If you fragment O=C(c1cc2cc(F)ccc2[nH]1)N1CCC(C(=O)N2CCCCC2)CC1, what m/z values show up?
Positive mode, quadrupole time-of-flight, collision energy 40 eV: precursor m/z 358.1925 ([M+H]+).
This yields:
30-100% at m/z 162.035 197.165 112.076.
5-30% at m/z 86.096 84.080 98.096 223.145 168.138.
0-5% at m/z 134.040 273.104 110.061 245.108 195.150 107.029.
